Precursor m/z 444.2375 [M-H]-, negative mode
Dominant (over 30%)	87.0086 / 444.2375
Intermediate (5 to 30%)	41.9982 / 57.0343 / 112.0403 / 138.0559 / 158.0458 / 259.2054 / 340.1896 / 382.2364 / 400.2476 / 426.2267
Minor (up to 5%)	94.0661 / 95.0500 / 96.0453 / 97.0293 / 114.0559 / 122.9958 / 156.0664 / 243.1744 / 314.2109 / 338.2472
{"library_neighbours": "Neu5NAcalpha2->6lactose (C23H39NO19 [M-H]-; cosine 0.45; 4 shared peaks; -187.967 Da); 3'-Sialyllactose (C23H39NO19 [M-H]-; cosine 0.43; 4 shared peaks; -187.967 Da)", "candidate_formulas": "C26H36FNO2S (-0.7 ppm), C21H37ClFN5S (+1.2 ppm), C25H35NO6 (-3.7 ppm); 44 CHNOPSFCl formulas within 5 ppm", "formula": "C25H35NO6", "fragments": "340.1896 C21H26NO3-, 138.0559 C7H8NO2-, 112.0403 C5H6NO2-, 87.0086 C3H3O3-, 57.0343 C3H5O-", "diagnostic_ions": "41.9982 = cyanate", "groups": "carboxylic acid, lactam, ketone, alcohol", "smiles": "CC=C(C)C1C=CC2CC(C)CC(C)C2C1C(O)=C1C(=O)NC(CC(C)(O)C(=O)O)C1=O", "main_genus": "Chaetomium", "instrument": "Orbitrap ID-X", "collision_energy": "NCE 20/30/45/60 merged"}
